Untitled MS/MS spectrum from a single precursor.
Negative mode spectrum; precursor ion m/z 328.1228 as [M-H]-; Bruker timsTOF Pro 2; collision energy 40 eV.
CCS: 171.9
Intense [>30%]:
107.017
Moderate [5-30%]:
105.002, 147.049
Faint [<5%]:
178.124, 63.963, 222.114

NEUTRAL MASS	329.1297
PRECURSOR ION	C15H22NO5S-
FORMULA	C15H23NO5S
GROUPS	carboxylic acid; amide; pyrrolidine
SMILES	CC(C)(C(=O)N1CCC2(C(=O)O)CCCC12)S(=O)(=O)C1CC1
NAME	rac-(3aR,6aS)-1-[2-(cyclopropanesulfonyl)-2-methylpropanoyl]-octahydrocyclopenta[b]pyrrole-3a-carboxylic acid
